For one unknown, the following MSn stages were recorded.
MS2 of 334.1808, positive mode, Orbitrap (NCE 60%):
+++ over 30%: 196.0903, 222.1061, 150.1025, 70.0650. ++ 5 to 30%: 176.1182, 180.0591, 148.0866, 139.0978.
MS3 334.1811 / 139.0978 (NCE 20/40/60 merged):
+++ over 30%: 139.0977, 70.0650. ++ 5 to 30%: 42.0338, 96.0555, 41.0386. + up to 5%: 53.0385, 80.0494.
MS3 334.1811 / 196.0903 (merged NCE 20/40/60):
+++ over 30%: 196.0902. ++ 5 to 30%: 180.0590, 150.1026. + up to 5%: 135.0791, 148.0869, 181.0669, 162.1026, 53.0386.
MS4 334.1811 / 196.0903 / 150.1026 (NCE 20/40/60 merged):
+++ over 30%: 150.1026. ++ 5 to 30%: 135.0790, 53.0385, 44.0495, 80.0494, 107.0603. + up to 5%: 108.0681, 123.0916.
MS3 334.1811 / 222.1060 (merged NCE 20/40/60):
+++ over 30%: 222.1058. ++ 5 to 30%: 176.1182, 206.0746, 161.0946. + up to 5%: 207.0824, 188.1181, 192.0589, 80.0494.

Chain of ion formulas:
C15H24N7S+, minus C9H13N3S gives C6H11N4+
C15H24N7S+, minus C6H10N4 gives C9H14N3S+, minus CH2S gives C8H12N3+
C15H24N7S+, minus C4H8N4 gives C11H16N3S+
ADDUCT	[M+H]+
FORMULA	C15H23N7S
SMILES	c1cnn(CCN2CCN(c3cc(CC)nc(SC)n3)CC2)n1
